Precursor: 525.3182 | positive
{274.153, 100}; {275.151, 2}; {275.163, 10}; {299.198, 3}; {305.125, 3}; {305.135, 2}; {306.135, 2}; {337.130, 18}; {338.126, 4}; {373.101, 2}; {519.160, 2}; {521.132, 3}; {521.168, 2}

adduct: [2M+Na]+
formula: C13H21N3O2
fragments: 274.153 C13H21N3NaO2+
instrument: Bruker timsTOF Pro 2
collision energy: 20 eV
ccs: 229.0
